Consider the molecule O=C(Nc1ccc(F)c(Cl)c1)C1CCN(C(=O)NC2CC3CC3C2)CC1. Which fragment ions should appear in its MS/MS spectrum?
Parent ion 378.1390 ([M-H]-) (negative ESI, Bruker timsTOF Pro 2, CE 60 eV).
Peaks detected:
{"mzs": [144.003, 255.071, 199.088, 219.094], "intensities": [100, 39, 18, 3], "assignment": ["C6H4ClFN-", "C12H13ClFN2O-", "C12H11N2O-", "C12H12FN2O-"]}
